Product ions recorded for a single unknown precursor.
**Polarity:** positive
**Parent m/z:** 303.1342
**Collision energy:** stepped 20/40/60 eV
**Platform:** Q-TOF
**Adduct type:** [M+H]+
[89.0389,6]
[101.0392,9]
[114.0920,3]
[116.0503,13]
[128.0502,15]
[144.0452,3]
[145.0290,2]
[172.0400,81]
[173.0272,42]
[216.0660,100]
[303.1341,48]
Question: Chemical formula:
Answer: C16H18N2O4
Question: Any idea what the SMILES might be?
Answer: O=C(NCCN1CCOCC1)c1cc2ccccc2oc1=O
Question: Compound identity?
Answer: N-[2-(morpholin-4-yl)ethyl]-2-oxo-2H-chromene-3-carboxamide
